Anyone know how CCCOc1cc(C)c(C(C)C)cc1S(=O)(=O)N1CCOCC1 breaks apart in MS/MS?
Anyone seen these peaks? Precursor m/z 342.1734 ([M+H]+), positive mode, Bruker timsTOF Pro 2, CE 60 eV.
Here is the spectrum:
182.0402 34
165.0373 19
134.0731 39
133.0650 29
121.0653 33
120.0935 30
119.0858 24
111.0268 15
108.0567 14
107.0492 21
105.0701 100
103.0543 13
91.0545 51
88.0759 15
79.0542 20
77.0387 32
Ion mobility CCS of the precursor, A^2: 180.0
